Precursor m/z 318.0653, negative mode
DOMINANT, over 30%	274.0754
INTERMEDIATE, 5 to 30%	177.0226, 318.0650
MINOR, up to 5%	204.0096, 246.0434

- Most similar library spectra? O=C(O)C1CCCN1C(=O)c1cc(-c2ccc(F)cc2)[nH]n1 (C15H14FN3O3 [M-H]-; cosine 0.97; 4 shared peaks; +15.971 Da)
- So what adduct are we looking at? [M-H]-
- What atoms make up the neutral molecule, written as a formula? C15H14ClN3O3
- Annotate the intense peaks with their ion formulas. 274.0754 C14H13ClN3O-, 246.0434 C12H9ClN3O-, 177.0226 C9H6ClN2-
- Which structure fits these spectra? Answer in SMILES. O=C(O)C1CCCN1C(=O)c1cc(-c2ccc(Cl)cc2)n[nH]1
- MS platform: Bruker timsTOF Pro 2
- Collision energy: stepped 20/40/60 eV
- CCS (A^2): 174.9
